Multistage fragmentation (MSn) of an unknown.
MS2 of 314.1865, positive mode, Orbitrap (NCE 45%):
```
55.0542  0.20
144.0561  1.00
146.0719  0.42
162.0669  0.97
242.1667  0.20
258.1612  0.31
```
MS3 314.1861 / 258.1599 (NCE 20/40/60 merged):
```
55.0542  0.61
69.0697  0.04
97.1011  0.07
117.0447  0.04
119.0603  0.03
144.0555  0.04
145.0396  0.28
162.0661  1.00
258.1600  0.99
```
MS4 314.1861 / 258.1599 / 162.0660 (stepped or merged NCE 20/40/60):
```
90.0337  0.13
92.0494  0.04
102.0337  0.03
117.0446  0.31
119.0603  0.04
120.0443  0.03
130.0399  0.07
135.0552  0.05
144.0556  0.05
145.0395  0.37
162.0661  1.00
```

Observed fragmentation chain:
C18H24N3O2+, minus C3H4O gives C15H20N3O+, minus C7H12 gives C8H8N3O+
{"adduct": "[M+H]+", "formula": "C18H23N3O2", "smiles": "CCOC(=O)c1nc(NC2CCCCCC2)c2ccccc2n1"}
